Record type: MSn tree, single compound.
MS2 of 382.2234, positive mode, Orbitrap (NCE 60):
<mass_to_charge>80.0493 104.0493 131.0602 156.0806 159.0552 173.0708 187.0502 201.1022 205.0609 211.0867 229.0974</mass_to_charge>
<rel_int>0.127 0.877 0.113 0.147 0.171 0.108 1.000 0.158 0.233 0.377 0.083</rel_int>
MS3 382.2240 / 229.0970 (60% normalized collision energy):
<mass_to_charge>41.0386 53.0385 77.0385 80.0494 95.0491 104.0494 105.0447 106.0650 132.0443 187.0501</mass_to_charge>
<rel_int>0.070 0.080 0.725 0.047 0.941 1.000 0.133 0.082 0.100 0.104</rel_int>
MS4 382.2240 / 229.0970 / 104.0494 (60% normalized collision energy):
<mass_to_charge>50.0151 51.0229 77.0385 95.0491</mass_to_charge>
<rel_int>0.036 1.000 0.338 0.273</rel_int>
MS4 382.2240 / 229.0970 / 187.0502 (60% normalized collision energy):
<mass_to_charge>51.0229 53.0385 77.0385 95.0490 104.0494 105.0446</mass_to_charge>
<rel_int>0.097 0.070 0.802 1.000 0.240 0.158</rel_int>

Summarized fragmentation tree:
C21H28N5O2+, minus C8H15N3 gives C13H13N2O2+, minus C6H7NO2 gives C7H6N+
C21H28N5O2+, minus C8H15N3 gives C13H13N2O2+, minus C3H6 gives C10H7N2O2+
- The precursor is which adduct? [M+H]+
- Provide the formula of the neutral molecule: C21H27N5O2
- Which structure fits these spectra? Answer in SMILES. CCCOc1cn(-c2ccccc2)nc1C(=O)Nc1cc(C)nn1C(C)(C)C
- Putative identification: N-(1-tert-butyl-3-methyl-1H-pyrazol-5-yl)-1-phenyl-4-propoxy-1H-pyrazole-3-carboxamide
